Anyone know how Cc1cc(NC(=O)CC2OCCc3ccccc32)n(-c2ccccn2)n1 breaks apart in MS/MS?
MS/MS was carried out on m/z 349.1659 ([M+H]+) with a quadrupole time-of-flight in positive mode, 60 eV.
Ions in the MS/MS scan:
(77.0398 14) [C6H5+]
(78.0352 14) [C5H4N+]
(79.0555 16) [C6H7+]
(91.0556 12) [C7H7+]
(94.0536 12)
(103.0552 18) [C8H7+]
(105.0708 69) [C8H9+]
(107.0614 8)
(115.0552 19) [C9H7+]
(128.0630 3) [C10H8+]
(129.0701 3) [C10H9+]
(130.0664 4) [C9H8N+]
(131.0622 3)
(132.0688 3)
(133.0659 100) [C9H9O+]
(145.0763 2)
(158.0724 7) [C9H8N3+]
(160.0516 2) [C8H6N3O+]
(175.0986 28) [C9H11N4+]
(201.0778 9) [C10H9N4O+]
CCS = 178.2
